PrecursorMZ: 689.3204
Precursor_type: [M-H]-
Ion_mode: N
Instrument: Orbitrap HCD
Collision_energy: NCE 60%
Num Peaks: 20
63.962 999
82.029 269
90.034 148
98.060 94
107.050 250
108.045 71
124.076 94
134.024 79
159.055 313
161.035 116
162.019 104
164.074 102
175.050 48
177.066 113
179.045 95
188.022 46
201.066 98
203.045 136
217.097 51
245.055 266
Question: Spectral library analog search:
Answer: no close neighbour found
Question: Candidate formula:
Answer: C34H50N4O9S
Question: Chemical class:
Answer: Phenylpropanoids and polyketides > Macrolide lactams
Question: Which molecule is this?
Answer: Dalfopristin
Question: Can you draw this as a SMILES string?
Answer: CCN(CC)CCS(=O)(=O)C1CCN2C(=O)c3coc(n3)CC(=O)CC(O)C=C(C)C=CCNC(=O)C=CC(C)C(C(C)C)OC(=O)C12
